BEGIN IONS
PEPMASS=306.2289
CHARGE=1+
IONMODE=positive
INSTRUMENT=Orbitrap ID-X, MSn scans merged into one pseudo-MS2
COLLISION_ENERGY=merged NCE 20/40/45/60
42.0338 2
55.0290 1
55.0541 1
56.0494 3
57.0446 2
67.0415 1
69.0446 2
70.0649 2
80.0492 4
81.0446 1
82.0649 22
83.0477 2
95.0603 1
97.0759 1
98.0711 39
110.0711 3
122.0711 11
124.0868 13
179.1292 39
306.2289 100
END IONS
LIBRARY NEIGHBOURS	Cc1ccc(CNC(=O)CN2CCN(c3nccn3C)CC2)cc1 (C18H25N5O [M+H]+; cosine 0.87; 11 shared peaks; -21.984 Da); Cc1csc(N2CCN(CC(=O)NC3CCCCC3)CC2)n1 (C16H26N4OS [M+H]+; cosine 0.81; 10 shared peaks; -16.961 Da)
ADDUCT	[M+H]+
CANDIDATE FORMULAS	C16H27N5O (+0.2 ppm), C16H35NS2 (+1.7 ppm), C13H28FN5O2 (-3.5 ppm); 4 CHNOPSFCl formulas within 5 ppm
FORMULA	C16H27N5O
FRAGMENTS	179.1292 C9H15N4+, 124.0868 C6H10N3+, 122.0711 C6H8N3+, 98.0711 C4H8N3+, 82.0649 C5H8N+
SMILES	Cn1ccnc1N1CCN(CC(=O)NC2CCCCC2)CC1
